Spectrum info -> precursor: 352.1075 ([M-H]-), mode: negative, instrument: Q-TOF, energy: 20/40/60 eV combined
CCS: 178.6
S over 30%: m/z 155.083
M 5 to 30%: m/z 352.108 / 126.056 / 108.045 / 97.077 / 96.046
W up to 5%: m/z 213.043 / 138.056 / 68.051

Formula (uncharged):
C16H20ClN3O4
2D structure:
COc1ccc(Cl)cc1CNC(=O)N1CCC2(CC1)NC(=O)CO2
